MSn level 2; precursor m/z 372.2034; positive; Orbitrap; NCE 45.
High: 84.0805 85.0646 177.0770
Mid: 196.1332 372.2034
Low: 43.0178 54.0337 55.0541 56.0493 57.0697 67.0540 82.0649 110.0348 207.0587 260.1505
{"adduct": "[M+H]+", "neutral_mass": "371.1957", "formula": "C19H25N5O3", "diagnostic_ions": "57.0697 = butyl cation", "rdbe": "10", "smiles": "O=C(C1CCCCO1)N1CCC(COc2ccc3nnc(C4CC4)n3n2)C1"}
